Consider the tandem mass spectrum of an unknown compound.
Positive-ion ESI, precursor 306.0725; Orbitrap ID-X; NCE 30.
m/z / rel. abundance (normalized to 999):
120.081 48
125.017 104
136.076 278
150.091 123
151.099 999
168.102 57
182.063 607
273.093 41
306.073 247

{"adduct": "[M+H]+", "formula": "C14H15N3OS2", "smiles": "COc1c(C)cnc(CSc2nc3sccc3[nH]2)c1C"}
